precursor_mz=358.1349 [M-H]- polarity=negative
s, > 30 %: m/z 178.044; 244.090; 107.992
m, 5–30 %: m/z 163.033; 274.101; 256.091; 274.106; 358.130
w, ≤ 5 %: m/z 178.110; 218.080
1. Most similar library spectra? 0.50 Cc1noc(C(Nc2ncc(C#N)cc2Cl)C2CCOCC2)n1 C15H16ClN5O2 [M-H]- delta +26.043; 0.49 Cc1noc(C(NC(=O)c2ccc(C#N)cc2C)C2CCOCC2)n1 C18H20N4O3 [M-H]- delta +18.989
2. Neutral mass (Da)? 359.1416
3. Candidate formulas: C12H24F2N3O5P (0.0 ppm), C17H21N5O2S (+1.6 ppm), C15H28Cl2FNO3 (-2.4 ppm); 71 CHNOPSFCl formulas within 10 ppm
4. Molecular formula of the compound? C17H21N5O2S
5. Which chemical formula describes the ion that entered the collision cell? C17H20N5O2S-
6. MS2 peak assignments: 244.090 C13H14N3S-; 178.044 C8H8N3S-; 163.033 C8H7N2S-
7. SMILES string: CCc1nc(NC(c2nc(C)no2)C2CCOCC2)c2ccsc2n1
8. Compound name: 2-ethyl-N-[(3-methyl-1,2,4-oxadiazol-5-yl)(oxan-4-yl)methyl]thieno[2,3-d]pyrimidin-4-amine
9. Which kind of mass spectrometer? Bruker timsTOF Pro 2
10. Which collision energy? 40 eV
11. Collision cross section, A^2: 190.7
